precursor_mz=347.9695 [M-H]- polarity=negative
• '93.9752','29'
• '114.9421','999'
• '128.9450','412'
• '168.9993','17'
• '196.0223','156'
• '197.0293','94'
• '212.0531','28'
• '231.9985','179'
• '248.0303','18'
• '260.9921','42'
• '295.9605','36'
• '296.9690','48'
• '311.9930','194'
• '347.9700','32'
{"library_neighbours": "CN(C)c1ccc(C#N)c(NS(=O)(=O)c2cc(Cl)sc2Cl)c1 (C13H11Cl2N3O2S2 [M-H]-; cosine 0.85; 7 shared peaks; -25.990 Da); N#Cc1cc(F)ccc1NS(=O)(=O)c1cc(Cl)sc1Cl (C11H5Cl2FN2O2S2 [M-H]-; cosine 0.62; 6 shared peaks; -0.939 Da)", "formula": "C13H13Cl2NO2S2", "smiles": "CC(C)c1ccccc1NS(=O)(=O)c1cc(Cl)sc1Cl", "name": "2,5-dichloro-N-[2-(propan-2-yl)phenyl]thiophene-3-sulfonamide", "instrument": "Bruker timsTOF Pro 2", "collision_energy": "40 eV", "ccs": "170.0"}
